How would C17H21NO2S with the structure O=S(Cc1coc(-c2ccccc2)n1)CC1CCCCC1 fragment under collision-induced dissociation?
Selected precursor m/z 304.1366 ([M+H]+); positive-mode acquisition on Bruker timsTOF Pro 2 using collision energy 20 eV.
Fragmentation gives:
+++ > 30 % | 159.068 [C10H9NO+], 158.061 [C10H8NO+]
++ 5–30 % | 304.137 [C17H22NO2S+], 130.066 [C9H8N+], 105.034, 103.055
+ ≤ 5 % | 176.071, 95.086 [C7H11+]
Collision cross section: 174.4
